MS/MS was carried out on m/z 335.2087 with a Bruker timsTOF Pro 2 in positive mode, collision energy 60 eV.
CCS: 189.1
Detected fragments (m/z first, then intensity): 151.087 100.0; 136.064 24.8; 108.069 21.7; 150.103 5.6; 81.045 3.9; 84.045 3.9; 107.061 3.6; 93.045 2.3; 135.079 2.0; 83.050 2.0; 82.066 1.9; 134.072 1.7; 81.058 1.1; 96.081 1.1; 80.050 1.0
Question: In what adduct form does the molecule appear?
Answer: [M+H]+
Question: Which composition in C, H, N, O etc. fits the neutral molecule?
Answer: C17H26N4O3
Question: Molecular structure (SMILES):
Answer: n1(C)nc(C(=O)NC2CCN(C3CCOCC3)C2=O)cc1C(C)C
